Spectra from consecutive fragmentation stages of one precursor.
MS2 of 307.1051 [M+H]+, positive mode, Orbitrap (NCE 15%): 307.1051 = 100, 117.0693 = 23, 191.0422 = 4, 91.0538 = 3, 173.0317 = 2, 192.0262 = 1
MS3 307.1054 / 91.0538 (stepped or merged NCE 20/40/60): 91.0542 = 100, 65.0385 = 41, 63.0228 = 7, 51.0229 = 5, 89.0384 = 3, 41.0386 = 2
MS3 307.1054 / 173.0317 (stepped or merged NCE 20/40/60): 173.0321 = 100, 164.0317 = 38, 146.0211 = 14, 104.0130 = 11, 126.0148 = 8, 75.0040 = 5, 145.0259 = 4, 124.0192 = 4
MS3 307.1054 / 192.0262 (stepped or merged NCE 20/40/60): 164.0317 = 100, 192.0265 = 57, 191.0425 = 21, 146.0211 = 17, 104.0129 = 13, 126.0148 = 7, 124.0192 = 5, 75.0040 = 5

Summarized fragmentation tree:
C16H14F3N2O+, minus C9H7F3N2O gives C7H7+
C16H14F3N2O+, minus C9H10O gives C7H4F3N2+
C16H14F3N2O+, minus C6H10FN gives C10H4F2NO+
1. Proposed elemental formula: C16H13F3N2O
2. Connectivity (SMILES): FC(F)(F)c1ccc(C2=NC(Cc3ccccc3)CO2)nc1
